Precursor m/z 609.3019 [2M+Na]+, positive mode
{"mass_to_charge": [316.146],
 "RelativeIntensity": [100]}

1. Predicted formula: C15H23N3OS
2. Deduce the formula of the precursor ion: C30H46N6NaO2S2+
3. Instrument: Bruker timsTOF Pro 2
4. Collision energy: stepped 20/40/60 eV
5. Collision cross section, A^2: 240.1
